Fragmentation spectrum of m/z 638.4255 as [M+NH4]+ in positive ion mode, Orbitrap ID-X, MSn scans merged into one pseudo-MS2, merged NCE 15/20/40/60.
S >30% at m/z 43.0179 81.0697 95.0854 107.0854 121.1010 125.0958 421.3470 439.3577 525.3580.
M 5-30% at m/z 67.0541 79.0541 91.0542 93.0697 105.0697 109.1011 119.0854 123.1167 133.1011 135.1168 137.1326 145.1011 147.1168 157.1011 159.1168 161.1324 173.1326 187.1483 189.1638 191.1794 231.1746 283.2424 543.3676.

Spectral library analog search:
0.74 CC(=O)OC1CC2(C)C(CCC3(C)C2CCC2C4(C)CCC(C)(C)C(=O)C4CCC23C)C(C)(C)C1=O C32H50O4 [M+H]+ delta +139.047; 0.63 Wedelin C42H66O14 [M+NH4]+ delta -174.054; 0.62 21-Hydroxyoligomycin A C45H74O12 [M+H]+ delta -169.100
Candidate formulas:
C35H56O9 (-1.2 ppm), C34H59F3O2S2 (+1.3 ppm), C32H51ClF2N8 (+3.8 ppm); 136 CHNOPSFCl formulas within 5 ppm
Based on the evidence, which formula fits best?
C35H56O9
Double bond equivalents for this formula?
8
Natural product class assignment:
Terpenoids; Triterpenoids; Dammarane and Protostane triterpenoids
Enter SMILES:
C=C(C)C(O)CCC(C)(O)C1(O)CCC2(C)C1C(OC(C)=O)CC1C3(C)CCC(OC(=O)CC(=O)O)C(C)(C)C3CCC12C
Occurs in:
Betula pendula
